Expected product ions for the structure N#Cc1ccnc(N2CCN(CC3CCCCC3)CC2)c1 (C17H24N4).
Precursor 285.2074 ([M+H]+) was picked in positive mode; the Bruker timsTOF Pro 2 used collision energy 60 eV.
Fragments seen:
mass=76.018, height=141
mass=103.029, height=999
mass=119.061, height=296
mass=120.057, height=225
mass=144.056, height=148
mass=146.072, height=647
mass=156.056, height=95
mass=172.088, height=131
Ion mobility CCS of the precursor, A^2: 178.7
